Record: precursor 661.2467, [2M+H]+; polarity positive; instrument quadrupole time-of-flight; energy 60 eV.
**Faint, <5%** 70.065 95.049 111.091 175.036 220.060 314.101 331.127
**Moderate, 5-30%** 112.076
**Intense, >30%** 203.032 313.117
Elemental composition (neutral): C15H17F3N2O3. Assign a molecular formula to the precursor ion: C30H35F6N4O6+. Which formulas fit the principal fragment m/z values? 112.076 C6H10NO+. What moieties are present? amide, lactam, benzene ring, trifluoromethyl. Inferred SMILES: O=C1CCCC(CNC(=O)c2cccc(OCC(F)(F)F)c2)N1.
